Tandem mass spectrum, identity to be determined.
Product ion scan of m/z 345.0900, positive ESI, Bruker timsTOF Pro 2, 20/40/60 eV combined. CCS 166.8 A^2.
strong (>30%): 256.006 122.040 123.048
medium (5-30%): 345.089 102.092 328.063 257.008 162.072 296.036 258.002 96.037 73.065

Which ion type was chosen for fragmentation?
[M+H]+
Formula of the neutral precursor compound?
C12H16F4N2O3S
double_bond_equivalents:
4
Propose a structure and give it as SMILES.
COCC(C)(N)CNc1ccc(F)cc1S(=O)(=O)C(F)(F)F
